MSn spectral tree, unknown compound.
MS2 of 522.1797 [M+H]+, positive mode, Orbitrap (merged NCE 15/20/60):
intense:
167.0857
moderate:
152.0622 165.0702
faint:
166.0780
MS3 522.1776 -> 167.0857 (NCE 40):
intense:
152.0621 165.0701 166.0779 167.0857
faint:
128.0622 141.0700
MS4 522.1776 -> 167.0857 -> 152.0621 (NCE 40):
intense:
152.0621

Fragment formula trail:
C28H29ClN3O5+ -(C15H18ClN3O5)-> C13H11+ -(CH3)-> C12H8+
What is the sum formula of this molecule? C28H28ClN3O5
Resolved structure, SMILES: O=C(COCC(=O)N1CCN(C(c2ccccc2)c2ccccc2)CC1)Nc1ccc(Cl)cc1C(=O)O
